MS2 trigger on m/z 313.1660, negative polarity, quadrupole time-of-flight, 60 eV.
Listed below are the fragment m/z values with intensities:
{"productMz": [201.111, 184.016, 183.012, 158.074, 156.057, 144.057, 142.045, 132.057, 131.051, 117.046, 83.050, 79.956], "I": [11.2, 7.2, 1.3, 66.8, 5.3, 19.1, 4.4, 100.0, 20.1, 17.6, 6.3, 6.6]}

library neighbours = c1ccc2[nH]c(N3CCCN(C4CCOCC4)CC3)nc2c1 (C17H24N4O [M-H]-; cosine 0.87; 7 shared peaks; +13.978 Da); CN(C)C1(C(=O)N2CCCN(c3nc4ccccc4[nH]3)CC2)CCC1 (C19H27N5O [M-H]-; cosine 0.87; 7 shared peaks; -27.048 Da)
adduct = [M-H]-
formula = C17H22N4O2
groups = amide, alcohol, benzene ring, piperazine, imidazole
smiles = O=C(N1CCN(c2nc3ccccc3[nH]2)CC1)C1(O)CCCC1
